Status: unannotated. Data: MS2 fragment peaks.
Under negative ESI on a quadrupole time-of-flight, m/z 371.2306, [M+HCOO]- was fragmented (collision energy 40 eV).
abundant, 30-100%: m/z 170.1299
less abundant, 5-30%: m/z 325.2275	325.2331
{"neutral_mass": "326.2318", "precursor_ion": "C17H31N4O5-", "fragments": "325.2275 C16H29N4O3-; 170.1299 C8H16N3O-", "neutral_losses": "CH2O2 (formic acid from the adduct) to 325.2275", "formula": "C16H30N4O3", "rdbe": "4", "groups": "amide; tertiary amine; urea; piperidine", "smiles": "CNC(=O)CN1CCC(NC(=O)NC2CCOC(C)(C)C2)CC1"}
